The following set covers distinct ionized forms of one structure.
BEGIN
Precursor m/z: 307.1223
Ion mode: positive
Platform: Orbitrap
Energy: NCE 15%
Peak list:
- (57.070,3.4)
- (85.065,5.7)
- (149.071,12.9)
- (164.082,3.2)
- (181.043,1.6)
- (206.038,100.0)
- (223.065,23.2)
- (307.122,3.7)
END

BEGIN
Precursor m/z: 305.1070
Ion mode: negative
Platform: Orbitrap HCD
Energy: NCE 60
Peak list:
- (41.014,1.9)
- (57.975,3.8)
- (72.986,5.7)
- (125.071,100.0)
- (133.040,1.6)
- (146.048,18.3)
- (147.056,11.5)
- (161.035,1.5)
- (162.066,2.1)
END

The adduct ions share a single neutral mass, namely 306.1150 from 307.1223 as [M+H]+, 306.1143 from 305.1070 as [M-H]-.
Formula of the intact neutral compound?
C14H18N4O2S
Fragment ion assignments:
from the [M+H]+ precursor, 223.065 C9H11N4OS+; 206.038 C9H8N3OS+; 149.071 C8H9N2O+; 85.065 C5H9O+; 57.070 C4H9+
What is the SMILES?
Cc1cc(C)n(NC(=S)NC(=O)CC(C)C)c(=O)c1C#N
